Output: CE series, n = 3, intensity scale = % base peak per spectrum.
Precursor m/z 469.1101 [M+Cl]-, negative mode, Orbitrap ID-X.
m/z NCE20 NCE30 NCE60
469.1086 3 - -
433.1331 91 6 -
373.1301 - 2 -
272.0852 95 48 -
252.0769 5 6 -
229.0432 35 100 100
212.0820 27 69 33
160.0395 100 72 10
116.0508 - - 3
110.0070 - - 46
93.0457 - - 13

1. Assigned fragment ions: 433.1331 C23H21N4O3S-; 110.0070 C5H4NS-; 93.0457 C5H5N2-
2. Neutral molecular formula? C23H22N4O3S
3. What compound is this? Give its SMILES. O=C(CNC(=O)c1ccccc1)NCCSc1ccc(C(=O)Nc2ccccc2)cn1
4. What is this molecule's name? N-PHENYL-6-({2-[2-(PHENYLFORMAMIDO)ACETAMIDO]ETHYL}SULFANYL)PYRIDINE-3-CARBOXAMIDE
